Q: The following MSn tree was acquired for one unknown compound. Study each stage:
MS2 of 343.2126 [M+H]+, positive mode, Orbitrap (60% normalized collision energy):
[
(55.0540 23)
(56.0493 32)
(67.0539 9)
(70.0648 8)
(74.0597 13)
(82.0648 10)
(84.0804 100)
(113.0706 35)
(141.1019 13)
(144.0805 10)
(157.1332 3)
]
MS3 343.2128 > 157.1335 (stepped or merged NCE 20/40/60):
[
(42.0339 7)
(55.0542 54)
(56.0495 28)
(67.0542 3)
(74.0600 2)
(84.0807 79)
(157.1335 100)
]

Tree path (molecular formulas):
C19H27N4O2+ -(C11H10N2O)-> C8H17N2O+
Formula	C19H26N4O2
Smiles	CC(=O)N(C)C1CCN(C(=O)NCCc2cccc3[nH]ccc23)CC1
